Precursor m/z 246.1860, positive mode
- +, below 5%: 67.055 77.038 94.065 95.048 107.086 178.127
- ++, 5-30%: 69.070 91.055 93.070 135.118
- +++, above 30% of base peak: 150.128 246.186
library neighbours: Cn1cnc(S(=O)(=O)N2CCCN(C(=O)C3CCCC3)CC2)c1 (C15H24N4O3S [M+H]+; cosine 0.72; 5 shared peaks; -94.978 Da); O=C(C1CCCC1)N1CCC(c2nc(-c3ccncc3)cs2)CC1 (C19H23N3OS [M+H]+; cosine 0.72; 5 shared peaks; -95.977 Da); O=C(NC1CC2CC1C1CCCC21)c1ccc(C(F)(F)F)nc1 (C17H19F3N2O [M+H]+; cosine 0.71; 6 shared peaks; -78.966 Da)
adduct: [M+H-H2O]+
formula: C16H25NO2
fragments: 150.128 C10H16N+, 135.118 C10H15+, 93.070 C7H9+, 77.038 C6H5+, 69.070 C5H9+
smiles: O=C(N1CC2CC3CC(C2)CC1C3)C1(O)CCCC1
name: 1-{4-azatricyclo[4.3.1.1,3,8]undecane-4-carbonyl}cyclopentan-1-ol
instrument: Bruker timsTOF Pro 2
collision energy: 40 eV
ccs: 155.7
